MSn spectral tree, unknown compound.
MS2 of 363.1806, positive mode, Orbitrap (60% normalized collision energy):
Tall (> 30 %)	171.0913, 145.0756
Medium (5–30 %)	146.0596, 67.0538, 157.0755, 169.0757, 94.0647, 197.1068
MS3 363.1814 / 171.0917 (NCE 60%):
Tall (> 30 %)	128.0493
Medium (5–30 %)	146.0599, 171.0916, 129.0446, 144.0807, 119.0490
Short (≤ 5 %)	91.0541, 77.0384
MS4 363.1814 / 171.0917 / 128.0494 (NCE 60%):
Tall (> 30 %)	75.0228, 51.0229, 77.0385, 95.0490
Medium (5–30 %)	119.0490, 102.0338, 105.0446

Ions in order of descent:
C21H23N4O2+, minus C10H12N2O2 gives C11H11N2+, minus C2H5N gives C9H6N+
Ion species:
[M+H]+
Identify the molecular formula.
C21H22N4O2
Structure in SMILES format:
O=C(c1onc2c1CCCC2)N1CCN(c2ccc3ccccc3n2)CC1
